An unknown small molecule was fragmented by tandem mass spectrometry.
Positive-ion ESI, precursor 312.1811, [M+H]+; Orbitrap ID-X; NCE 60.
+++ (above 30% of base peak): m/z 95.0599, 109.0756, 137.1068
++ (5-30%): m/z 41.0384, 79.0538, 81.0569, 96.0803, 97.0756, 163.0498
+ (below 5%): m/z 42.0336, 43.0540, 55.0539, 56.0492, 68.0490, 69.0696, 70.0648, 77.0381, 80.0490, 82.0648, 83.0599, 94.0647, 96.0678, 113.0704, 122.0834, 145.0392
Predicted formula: C17H21N5O
Report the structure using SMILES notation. CCCn1nc(C)cc1CN(C)C(=O)c1cn2ccccc2n1
